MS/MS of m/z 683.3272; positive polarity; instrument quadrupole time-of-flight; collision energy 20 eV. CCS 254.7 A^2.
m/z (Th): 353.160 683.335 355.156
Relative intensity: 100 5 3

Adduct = [2M+Na]+
Formula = C17H22N4O3
